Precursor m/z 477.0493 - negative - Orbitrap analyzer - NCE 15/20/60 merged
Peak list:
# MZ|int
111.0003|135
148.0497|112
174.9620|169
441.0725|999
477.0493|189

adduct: [M+Cl]-
neutral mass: 442.0817
precursor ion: C21H21Cl2F2O4S-
fragments: 441.0725 C21H20ClF2O4S-, 111.0003 C6H4Cl-
neutral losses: ClH (hydrogen chloride) to 441.0725
formula: C21H21ClF2O4S
rdbe: 10
class: Fatty Acyls / Fatty acids and conjugates
groups: carboxylic acid; sulfone; benzene ring; aryl fluoride; aryl chloride
smiles: O=C(O)CCC1CCC(c2cc(F)ccc2F)(S(=O)(=O)c2ccc(Cl)cc2)CC1
